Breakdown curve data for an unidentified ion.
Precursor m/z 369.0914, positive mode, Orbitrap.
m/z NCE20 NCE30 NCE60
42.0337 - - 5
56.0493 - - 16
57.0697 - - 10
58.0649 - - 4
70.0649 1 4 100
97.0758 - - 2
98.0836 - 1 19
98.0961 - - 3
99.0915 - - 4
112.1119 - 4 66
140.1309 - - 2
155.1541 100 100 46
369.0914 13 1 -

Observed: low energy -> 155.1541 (C9H19N2+) base peak; high energy -> 70.0649 (C4H8N+) base peak.
Q: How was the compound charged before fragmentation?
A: [M+H]+
Q: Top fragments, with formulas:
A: 155.1541 C9H19N2+; 112.1119 C7H14N+; 98.0836 C5H10N2+; 70.0649 C4H8N+; 57.0697 C4H9+; 56.0493 C3H6N+
Q: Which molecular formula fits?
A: C15H21BrN4O2
Q: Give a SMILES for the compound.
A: CC(C)CN1CCN(Cc2nnc(-c3ccc(Br)o3)o2)CC1
